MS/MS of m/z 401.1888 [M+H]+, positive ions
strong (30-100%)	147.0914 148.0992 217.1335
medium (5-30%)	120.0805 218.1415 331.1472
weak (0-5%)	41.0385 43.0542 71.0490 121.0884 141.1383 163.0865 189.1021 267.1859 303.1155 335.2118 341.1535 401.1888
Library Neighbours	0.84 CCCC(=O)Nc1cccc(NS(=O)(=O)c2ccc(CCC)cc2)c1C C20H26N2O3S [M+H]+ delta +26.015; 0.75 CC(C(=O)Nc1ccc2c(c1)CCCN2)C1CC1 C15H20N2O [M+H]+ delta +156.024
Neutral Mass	400.1821
Formula	C22H28N2O3S
Precursor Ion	C22H29N2O3S+
Fragments	331.1472 C18H23N2O2S+, 218.1415 C13H18N2O+, 217.1335 C13H17N2O+, 148.0992 C9H12N2+, 147.0914 C9H11N2+, 120.0805 C8H10N+
Groups	amide; aniline nitrogen; sulfonamide; benzene ring
Smiles	Cc1cc(C)c(S(=O)(=O)Nc2ccc3c(c2)N(C(=O)C(C)C)CCC3)cc1C
Instrument	Orbitrap ID-X
Collision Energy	45% (normalized)
